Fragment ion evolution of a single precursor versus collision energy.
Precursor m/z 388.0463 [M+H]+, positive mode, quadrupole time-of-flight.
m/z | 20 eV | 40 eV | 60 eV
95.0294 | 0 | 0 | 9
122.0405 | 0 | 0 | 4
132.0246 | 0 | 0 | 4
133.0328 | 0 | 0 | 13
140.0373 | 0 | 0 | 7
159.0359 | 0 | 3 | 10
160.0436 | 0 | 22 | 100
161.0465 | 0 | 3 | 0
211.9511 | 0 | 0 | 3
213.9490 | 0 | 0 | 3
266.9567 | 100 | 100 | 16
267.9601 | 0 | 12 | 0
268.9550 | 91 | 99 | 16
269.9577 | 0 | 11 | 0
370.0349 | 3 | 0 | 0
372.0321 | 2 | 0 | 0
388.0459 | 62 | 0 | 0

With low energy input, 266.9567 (C10H5BrFN2O+) is the prominent product ion; with high energy input, 160.0436 (C9H5FN2+) is.
1. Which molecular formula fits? C18H15BrFN3O
2. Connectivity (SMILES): Cc1ccc(NC(=O)c2nn(-c3ccccc3F)cc2Br)c(C)c1
3. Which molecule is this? 4-bromo-N-(2,4-dimethylphenyl)-1-(2-fluorophenyl)-1H-pyrazole-3-carboxamide
